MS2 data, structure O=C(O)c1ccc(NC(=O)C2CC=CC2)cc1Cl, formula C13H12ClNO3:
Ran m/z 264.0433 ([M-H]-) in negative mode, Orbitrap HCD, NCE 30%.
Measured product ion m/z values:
41.998 / 7 CNO-
117.021 / 7 C7H3NO-
126.011 / 40 C6H5ClN-
161.011 / 13 C8H3NO3-
170.001 / 12 C7H5ClNO2-
184.076 / 27 C12H10NO-
220.053 / 100 C12H11ClNO-
264.042 / 87 C13H11ClNO3-
